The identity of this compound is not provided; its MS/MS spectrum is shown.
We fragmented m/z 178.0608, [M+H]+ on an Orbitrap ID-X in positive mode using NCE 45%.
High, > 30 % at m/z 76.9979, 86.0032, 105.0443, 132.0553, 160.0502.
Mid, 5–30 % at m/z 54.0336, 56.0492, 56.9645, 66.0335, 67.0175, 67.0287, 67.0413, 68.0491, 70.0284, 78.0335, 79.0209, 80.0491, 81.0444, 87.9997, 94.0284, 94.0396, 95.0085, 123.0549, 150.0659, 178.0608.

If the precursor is [M+H]+, then M = 178.0608 - 1.0073 = 177.0535 Da.
The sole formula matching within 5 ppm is C8H7N3O2, at -1.7 ppm with RDBE 7.
Annotated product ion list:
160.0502 C8H6N3O+, loss of water (H2O)
150.0659 C7H8N3O+, loss of carbon monoxide (CO)
132.0553 C7H6N3+, loss of formic acid (or H2O + CO) (CH2O2)
Compound: Cc1c(C(=O)O)cnc2ccnn12; Formula: C8H7N3O2
